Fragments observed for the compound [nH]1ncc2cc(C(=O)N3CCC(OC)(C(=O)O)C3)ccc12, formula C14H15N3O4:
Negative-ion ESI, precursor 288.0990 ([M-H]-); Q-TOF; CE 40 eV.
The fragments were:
    [116.037] 3
    [116.040] 2
    [117.046] 100
    [145.040] 2
    [160.052] 12
    [172.052] 42
    [183.057] 2
    [212.081] 2
    [244.108] 2
